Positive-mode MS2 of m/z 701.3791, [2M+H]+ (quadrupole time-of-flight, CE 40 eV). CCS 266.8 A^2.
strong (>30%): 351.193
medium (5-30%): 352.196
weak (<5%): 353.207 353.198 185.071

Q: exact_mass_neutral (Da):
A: 350.1855
Q: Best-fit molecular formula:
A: C19H22N6O
Q: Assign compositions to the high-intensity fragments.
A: 351.193 C19H23N6O+
Q: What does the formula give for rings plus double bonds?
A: 12
Q: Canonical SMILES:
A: n1nc2n(c1C(C)C)CCN(C(=O)c1cnn(-c3ccccc3C)c1)C2
